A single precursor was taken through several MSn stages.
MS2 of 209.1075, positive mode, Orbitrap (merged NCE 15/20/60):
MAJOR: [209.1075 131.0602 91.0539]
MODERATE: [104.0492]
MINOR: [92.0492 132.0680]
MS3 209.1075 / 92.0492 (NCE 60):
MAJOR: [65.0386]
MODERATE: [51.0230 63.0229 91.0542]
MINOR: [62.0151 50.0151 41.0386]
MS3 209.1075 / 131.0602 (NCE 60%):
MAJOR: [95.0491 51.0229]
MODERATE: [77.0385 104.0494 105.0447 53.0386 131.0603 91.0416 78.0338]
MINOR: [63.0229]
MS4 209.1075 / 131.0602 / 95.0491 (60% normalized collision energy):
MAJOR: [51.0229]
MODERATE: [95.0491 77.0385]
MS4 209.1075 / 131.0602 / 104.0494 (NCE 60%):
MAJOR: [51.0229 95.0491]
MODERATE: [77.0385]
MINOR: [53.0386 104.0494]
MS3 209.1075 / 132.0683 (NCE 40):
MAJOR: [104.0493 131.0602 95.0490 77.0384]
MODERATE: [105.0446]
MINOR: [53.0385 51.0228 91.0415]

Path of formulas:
C14H13N2+, minus C6H6 gives C8H7N2+, minus CHN gives C7H6N+
C14H13N2+, minus C6H5 gives C8H8N2+
Precursor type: [M+H]+. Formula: C14H12N2. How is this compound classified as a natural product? Alkaloids > Anthranilic acid alkaloids. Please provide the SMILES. c1ccc2[nH]c(Cc3ccccc3)nc2c1. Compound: Bendazol.
